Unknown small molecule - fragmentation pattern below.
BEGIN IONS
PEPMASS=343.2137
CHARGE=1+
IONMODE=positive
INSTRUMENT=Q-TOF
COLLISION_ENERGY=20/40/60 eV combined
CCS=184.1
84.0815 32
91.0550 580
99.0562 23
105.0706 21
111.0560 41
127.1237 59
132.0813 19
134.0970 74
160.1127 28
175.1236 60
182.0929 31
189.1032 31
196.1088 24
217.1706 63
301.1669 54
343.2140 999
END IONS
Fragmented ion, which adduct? [M+H]+
State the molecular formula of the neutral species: C19H26N4O2
Name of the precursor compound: 2-(4-benzyl-5-methyl-1,4-diazepan-1-yl)-N-(5-methyl-1,2-oxazol-3-yl)acetamide
Output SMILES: Cc1cc(NC(=O)CN2CCC(C)N(Cc3ccccc3)CC2)no1
